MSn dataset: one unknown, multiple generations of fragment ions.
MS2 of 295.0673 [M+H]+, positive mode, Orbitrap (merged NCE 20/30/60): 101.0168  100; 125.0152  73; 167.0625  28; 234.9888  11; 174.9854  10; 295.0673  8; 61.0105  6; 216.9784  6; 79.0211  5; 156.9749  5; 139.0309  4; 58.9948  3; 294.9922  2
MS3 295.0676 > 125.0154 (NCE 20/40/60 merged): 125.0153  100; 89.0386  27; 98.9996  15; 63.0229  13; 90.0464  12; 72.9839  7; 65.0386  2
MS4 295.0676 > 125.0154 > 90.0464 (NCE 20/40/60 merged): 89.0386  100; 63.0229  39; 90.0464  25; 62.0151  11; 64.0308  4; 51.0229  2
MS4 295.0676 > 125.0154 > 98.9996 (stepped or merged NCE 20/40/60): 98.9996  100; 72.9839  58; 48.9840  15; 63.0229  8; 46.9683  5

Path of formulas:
C14H16ClN2OS+ -(C7H10N2OS)-> C7H6Cl+ -(Cl)-> C7H6+
C14H16ClN2OS+ -(C7H10N2OS)-> C7H6Cl+ -(C2H2)-> C5H4Cl+
Q: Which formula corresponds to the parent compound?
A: C14H15ClN2OS
Q: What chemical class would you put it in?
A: Phenylacetamides
Q: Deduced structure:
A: CC(C)C(C(=O)Nc1nccs1)c1ccc(Cl)cc1
Q: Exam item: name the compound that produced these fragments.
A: 4-CMTB
